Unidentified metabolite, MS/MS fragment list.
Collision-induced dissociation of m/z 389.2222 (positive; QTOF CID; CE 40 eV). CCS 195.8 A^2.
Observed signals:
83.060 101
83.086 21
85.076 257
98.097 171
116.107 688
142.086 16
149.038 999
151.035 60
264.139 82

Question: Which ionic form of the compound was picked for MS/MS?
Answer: [M+H]+
Question: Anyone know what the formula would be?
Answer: C17H32N4O4S
Question: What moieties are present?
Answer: sulfonamide, urea, piperazine, morpholine
Question: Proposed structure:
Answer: CC1CN(S(=O)(=O)N2CCN(C(=O)NC3CCCCC3)CC2)CC(C)O1
Question: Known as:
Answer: N-cyclohexyl-4-[(2,6-dimethylmorpholin-4-yl)sulfonyl]piperazine-1-carboxamide
